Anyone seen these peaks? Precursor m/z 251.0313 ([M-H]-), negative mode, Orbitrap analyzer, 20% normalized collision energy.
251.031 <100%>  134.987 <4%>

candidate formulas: C9H14FO3PS (+0.2 ppm), C8H8ClF3N4 (-1.5 ppm), C11H12N2OS2 (-2.1 ppm), C12H13O2PS (+4.7 ppm); 19 CHNOPSFCl formulas within 5 ppm
formula: C11H12N2OS2
precursor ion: C11H11N2OS2-
